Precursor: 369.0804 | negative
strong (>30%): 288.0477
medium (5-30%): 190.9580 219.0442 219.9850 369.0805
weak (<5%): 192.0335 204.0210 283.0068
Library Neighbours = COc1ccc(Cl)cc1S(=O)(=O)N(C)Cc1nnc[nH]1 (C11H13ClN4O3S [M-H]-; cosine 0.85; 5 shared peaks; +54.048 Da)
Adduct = [M-H]-
Neutral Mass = 370.0866
Formula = C15H19ClN4O3S
Fragments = 288.0477 C12H15ClNO3S-; 283.0068 C10H8ClN4O2S-; 219.9850 C7H7ClNO3S-; 190.9580 C6H4ClO3S-
Smiles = O=S(=O)(c1cc(Cl)ccc1OCCC1CC1)N(C)Cc1nnc[nH]1
Instrument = Bruker timsTOF Pro 2
Collision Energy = 20 eV
Ccs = 179.6
